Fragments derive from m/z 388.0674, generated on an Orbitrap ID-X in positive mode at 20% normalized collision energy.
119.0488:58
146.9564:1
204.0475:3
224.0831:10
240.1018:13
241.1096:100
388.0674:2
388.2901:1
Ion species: [M+H]+. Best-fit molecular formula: C19H17NO4S2. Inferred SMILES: COc1ccc(N(C(=O)c2ccccc2C)S(=O)(=O)c2cccs2)cc1.
